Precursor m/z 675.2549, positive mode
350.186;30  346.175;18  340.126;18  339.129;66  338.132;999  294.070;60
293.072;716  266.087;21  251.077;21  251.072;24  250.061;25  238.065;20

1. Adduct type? [2M+H]+
2. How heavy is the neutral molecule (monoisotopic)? 337.1227
3. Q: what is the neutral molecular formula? C19H16FN3O2
4. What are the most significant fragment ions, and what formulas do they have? 293.072 C17H10FN2O2+
5. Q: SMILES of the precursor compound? CN(C)C(=O)c1cccc(NC(=O)c2cnc3ccc(F)cc3c2)c1
6. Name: N-[3-(dimethylcarbamoyl)phenyl]-6-fluoroquinoline-3-carboxamide
7. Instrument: Bruker timsTOF Pro 2
8. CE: stepped 20/40/60 eV
9. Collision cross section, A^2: 256.4
